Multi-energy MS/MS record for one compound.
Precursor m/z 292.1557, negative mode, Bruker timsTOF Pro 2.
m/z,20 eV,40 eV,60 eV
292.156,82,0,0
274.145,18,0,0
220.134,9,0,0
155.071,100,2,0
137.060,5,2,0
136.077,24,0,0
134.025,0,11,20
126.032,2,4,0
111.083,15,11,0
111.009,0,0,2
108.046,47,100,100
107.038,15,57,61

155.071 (C8H11O3-) dominates at low energy and 108.046 (C6H6NO-) at high energy.
ADDUCT	[M-H]-
FRAGMENTS	274.145 C16H20NO3-, 155.071 C8H11O3-, 136.077 C8H10NO-, 134.025 C7H4NO2-, 111.083 C7H11O-, 108.046 C6H6NO-, 107.038 C6H5NO-
FORMULA	C16H23NO4
SMILES	CCOc1ccccc1NC(=O)CC(CC)(CC)C(=O)O
